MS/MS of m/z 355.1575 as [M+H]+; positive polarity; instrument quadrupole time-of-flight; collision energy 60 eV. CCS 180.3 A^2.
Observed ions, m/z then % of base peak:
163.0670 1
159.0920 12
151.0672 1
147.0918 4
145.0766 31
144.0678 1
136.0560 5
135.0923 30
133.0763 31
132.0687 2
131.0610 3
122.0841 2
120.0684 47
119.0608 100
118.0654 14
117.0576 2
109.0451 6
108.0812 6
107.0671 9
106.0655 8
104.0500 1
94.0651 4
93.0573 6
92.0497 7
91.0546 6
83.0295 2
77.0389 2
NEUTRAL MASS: 354.1492
PRECURSOR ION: C19H20FN4O2+
FRAGMENTS: 159.0920 C10H11N2+; 133.0763 C8H9N2+; 120.0684 C7H8N2+; 119.0608 C7H7N2+; 118.0654 C8H8N+; 106.0655 C7H8N+; 92.0497 C6H6N+; 91.0546 C7H7+
FORMULA: C19H19FN4O2
RDBE: 12
SMILES: CC(=O)N(C)c1ccccc1NCc1nc(-c2ccc(F)c(C)c2)no1
NAME: N-[2-({[3-(4-fluoro-3-methylphenyl)-1,2,4-oxadiazol-5-yl]methyl}amino)phenyl]-N-methylacetamide
